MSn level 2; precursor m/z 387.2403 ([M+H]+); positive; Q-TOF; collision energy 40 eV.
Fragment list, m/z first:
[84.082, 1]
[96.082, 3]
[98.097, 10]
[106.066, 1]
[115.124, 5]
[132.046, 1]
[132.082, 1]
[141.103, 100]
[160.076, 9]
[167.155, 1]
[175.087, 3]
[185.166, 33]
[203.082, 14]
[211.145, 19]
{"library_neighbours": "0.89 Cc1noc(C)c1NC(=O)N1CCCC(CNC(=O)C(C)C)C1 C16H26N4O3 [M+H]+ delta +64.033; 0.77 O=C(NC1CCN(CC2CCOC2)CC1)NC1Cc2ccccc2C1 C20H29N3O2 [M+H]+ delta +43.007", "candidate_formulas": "C14H30N10OS (+1.4 ppm), C21H30N4O3 (+3.2 ppm), C11H28F2N10O3 (+4.2 ppm), C26H30N2O (-7.2 ppm), C14H35FN6OS2 (+8.4 ppm); 48 CHNOPSFCl formulas within 10 ppm", "formula": "C21H30N4O3", "fragments": "211.145 C11H19N2O2+; 203.082 C11H11N2O2+; 185.166 C10H21N2O+; 160.076 C10H10NO+; 141.103 C7H13N2O+; 115.124 C6H15N2+; 98.097 C6H12N+; 96.082 C6H10N+", "rdbe": "9", "smiles": "CC(C)C(=O)NCC1CCCN(C(=O)NC2CCN(c3ccccc3)C2=O)C1"}
